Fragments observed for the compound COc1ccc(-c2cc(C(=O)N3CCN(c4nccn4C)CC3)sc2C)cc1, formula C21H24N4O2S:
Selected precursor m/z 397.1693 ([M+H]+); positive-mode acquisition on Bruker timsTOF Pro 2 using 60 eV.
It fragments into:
strong (>30%): 146.0731 159.0812 188.0298 231.0481
medium (5-30%): 160.0348 172.0345 203.0536 216.0247
CCS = 201.1
